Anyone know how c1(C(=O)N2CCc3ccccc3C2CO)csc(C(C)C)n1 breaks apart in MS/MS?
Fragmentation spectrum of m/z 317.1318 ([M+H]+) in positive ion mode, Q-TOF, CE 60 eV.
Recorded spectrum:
82.0654 (7), 83.9906 (100), 84.9745 (15), 91.0547 (28), 103.0552 (6), 109.0111 (5), 115.0552 (20), 117.0582 (5), 117.0706 (24), 119.0868 (8), 126.0381 (44), 127.0550 (17), 128.0628 (44), 129.0697 (23), 130.0671 (18), 131.0729 (11), 136.0221 (5), 144.0813 (5), 154.0330 (95), 156.0304 (6)
